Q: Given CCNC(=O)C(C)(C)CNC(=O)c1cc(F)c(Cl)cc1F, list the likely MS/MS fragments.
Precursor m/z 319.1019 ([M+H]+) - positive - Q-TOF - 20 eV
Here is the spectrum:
> 174.976 [0.11] = C7H2ClF2O+
> 246.050 [0.89] = C11H11ClF2NO+
> 274.045 [1.00] = C12H11ClF2NO2+
> 319.103 [0.04] = C14H18ClF2N2O2+
Collision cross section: 172.0
